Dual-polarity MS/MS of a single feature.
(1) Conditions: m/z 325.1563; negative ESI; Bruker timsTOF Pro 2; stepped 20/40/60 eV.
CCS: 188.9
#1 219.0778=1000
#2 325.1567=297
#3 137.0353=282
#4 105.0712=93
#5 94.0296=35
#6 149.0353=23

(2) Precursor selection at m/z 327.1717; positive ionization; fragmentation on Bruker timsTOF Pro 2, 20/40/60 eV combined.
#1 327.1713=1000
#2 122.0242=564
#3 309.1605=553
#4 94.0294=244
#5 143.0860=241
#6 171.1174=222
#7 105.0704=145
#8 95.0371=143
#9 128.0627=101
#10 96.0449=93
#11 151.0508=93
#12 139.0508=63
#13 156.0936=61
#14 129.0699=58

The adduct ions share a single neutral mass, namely 326.1636 from 325.1563 as [M-H]-, 326.1644 from 327.1717 as [M+H]+.
What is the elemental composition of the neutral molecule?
C19H22N2O3
Note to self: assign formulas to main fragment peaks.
from the [M-H]- precursor, 219.0778 C11H11N2O3-, 137.0353 C6H5N2O2-, 105.0712 C8H9-, 94.0296 C5H4NO-
SMILES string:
Cc1cccc(CC2(O)CCN(C(=O)c3cc[nH]c(=O)c3)CC2)c1
